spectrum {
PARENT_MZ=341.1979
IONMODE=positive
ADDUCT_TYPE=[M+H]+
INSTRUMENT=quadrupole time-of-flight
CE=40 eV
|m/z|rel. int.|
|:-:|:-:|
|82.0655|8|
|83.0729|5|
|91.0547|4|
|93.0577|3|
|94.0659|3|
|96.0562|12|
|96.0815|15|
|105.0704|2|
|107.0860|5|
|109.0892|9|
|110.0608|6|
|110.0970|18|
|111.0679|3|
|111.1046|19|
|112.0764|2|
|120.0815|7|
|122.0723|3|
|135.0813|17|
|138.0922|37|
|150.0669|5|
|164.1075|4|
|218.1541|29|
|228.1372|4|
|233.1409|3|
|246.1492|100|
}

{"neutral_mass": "340.1899", "formula": "C19H24N4O2", "rdbe": "10", "smiles": "N(C(=O)C1CCN(CCOc2cccc(C)c2)CC1)c1ncccn1"}
